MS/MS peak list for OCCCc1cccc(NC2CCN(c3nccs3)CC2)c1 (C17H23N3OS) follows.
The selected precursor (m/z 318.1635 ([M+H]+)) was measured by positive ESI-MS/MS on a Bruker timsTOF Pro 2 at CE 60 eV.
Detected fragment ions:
small peaks, ≤ 5 %: m/z 125.017; 112.022; 99.014; 95.061
mid-size peaks, 5–30 %: m/z 139.033; 111.002; 86.007
big peaks, > 30 %: m/z 113.017
